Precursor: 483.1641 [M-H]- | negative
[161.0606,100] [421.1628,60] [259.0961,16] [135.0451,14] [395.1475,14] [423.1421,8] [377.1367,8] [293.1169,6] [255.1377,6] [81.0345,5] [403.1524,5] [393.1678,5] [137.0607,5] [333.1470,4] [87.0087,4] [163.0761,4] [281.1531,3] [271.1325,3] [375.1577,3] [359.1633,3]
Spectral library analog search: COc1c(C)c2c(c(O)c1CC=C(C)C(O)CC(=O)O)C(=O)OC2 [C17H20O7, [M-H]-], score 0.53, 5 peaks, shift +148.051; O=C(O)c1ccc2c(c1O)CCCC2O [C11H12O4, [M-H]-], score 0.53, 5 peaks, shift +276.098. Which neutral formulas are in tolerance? C17H33ClF4N4OS2 (-1.4 ppm), C16H31ClFN8O2PS (+2.7 ppm), C26H28O9 (-4.0 ppm), C17H24F4N6O6 (+4.2 ppm), C17H33ClN6O4S2 (+4.2 ppm); 174 CHNOPSFCl formulas within 5 ppm. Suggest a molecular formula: C26H28O9. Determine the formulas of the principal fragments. 423.1421 C24H23O7-; 421.1628 C25H25O6-; 395.1475 C23H23O6-; 377.1367 C23H21O5-; 293.1169 C19H17O3-; 259.0961 C15H15O4-; 161.0606 C10H9O2-; 135.0451 C8H7O2-. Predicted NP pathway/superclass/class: Terpenoids / Triterpenoids. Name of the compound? Limonin diosphenol. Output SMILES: C1(=O)OC(c2ccoc2)C2(C)CCC3C45COC(=O)CC4OC(C)(C)C5=C(O)C(=O)C3(C)C23OC13. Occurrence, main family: Rutaceae. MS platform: Orbitrap ID-X. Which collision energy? 30% (normalized).
